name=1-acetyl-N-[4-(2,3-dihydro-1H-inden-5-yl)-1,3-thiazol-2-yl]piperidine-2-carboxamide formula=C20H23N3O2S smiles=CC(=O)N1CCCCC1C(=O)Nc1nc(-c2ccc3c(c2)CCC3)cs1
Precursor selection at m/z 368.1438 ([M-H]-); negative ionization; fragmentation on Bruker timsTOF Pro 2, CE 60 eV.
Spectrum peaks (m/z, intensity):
140.0040 59 C5H4N2OS-
149.0715 80 C8H9N2O-
152.0828 999
173.0429 117
181.0771 53
183.0589 45 C8H11N2OS-
183.0924 38
190.0705 30
194.0936 21
200.0542 270 C12H10NS-
213.0494 157 C12H9N2S-
214.0573 450 C12H10N2S-
292.1471 76
326.1335 35 C18H20N3OS-
CCS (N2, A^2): 202.2
